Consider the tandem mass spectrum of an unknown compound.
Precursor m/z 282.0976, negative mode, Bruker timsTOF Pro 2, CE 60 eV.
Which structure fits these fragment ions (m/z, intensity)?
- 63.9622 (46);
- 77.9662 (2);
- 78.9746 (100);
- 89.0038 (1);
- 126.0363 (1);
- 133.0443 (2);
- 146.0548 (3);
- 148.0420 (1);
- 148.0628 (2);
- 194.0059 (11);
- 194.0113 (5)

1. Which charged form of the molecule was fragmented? [M-H]-
2. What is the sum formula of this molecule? C14H18FNO2S
3. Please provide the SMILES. CC1(CS(=O)(=O)NC2CCc3cc(F)ccc32)CC1
